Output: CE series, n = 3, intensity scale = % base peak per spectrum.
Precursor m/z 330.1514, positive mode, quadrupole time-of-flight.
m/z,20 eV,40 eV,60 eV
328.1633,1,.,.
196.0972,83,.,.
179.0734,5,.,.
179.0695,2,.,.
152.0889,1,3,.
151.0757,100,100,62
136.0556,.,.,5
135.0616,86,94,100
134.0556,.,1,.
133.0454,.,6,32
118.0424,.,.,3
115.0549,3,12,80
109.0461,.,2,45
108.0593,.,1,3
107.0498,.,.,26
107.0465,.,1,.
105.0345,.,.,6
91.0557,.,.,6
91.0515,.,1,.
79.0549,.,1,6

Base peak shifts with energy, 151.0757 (C9H11O2+) first, then 135.0616 (C9H8F+) at the top of the ramp.
Which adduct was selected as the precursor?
[M+H]+
What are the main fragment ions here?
196.0972 C10H14NO3+; 151.0757 C9H11O2+; 135.0616 C9H8F+; 133.0454 C9H6F+; 109.0461 C7H6F+
Formula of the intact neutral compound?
C19H20FNO3
Any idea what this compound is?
2-(3,4-dimethoxyphenyl)-N-(5-fluoro-2,3-dihydro-1H-inden-1-yl)acetamide
Structure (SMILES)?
COc1ccc(CC(=O)NC2CCc3cc(F)ccc32)cc1OC
